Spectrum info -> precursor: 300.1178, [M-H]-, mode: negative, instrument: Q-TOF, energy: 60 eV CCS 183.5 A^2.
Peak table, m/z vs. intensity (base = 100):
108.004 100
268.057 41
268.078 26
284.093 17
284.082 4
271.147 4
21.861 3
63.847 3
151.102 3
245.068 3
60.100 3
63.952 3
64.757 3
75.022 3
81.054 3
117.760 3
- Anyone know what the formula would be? C16H19N3OS
- Which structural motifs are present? amide; thioether; benzene ring; pyrimidine
- Structural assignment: CSc1ccc(C(=O)Nc2cc(C)nc(C(C)C)n2)cc1
